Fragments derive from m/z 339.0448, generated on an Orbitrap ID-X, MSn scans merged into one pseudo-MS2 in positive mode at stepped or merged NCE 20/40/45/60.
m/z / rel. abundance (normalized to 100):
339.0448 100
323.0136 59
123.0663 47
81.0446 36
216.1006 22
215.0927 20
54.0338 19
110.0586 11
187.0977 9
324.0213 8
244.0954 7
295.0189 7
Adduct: [M+H]+
Formula: C13H15BrN4O2
Precursor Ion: C13H16BrN4O2+
Smiles: COc1cc(Cc2cnc(N)nc2N)cc(Br)c1OC
